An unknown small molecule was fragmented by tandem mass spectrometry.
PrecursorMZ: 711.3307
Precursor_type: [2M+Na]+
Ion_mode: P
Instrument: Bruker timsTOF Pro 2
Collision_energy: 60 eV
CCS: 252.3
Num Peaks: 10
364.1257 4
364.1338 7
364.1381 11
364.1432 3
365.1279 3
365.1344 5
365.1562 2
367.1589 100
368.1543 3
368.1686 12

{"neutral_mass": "344.1712", "formula": "C17H23F3N2O2", "name": "N-[2-(3-methylphenyl)ethyl]-4-(2,2,2-trifluoro-1-hydroxyethyl)piperidine-1-carboxamide", "smiles": "Cc1cccc(CCNC(=O)N2CCC(C(O)C(F)(F)F)CC2)c1"}
